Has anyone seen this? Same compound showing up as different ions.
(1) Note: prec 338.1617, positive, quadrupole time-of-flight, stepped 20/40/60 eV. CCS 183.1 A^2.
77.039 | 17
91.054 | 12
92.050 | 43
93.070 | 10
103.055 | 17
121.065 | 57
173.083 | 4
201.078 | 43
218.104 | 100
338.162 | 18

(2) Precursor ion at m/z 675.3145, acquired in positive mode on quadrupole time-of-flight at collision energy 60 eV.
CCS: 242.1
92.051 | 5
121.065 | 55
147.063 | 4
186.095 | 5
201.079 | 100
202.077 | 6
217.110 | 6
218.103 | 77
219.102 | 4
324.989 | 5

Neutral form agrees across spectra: 337.1544 from 338.1617 as [M+H]+, 337.1536 from 675.3145 as [2M+H]+.
What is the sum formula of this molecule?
C18H19N5O2
What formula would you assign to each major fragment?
from the [M+H]+ precursor, 218.104 C10H12N5O+, 201.078 C10H9N4O+, 121.065 C8H9O+, 92.050 C6H6N+, 77.039 C6H5+
Deduced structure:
CC(NC(=O)Nc1cnn(Cc2ccccn2)c1)c1cccc(O)c1
